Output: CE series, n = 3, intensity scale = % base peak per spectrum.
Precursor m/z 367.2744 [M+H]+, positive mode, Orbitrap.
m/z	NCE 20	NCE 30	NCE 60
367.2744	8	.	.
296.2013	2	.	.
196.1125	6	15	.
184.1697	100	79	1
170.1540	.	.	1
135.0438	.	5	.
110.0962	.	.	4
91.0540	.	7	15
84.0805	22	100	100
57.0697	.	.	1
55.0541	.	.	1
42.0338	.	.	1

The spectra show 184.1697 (C11H22NO+) as the strongest signal at low energy, with 84.0805 (C5H10N+) taking its place at high energy.
FORMULA	C24H34N2O
CLASS	Benzene and substituted derivatives / Phenylmethylamines
NAME	bepridil
SMILES	CC(C)COCC(CN(Cc1ccccc1)c1ccccc1)N1CCCC1
